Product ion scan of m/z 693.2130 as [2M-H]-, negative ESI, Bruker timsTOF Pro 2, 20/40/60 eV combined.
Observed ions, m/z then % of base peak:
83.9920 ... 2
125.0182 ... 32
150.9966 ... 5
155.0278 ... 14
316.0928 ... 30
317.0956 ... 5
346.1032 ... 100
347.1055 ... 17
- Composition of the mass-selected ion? C34H35F2N6O4S2-
- Write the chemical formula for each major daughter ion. 346.1032 C17H17FN3O2S-; 316.0928 C16H15FN3OS-; 125.0182 C5H5N2S-
- What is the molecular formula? C17H18FN3O2S
- Which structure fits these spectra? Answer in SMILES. O=C(NCC1(c2cccc(F)c2)CC1)Nc1nc2c(s1)COCC2
- Which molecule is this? 3-{[1-(3-fluorophenyl)cyclopropyl]methyl}-1-{4H,6H,7H-pyrano[4,3-d][1,3]thiazol-2-yl}urea
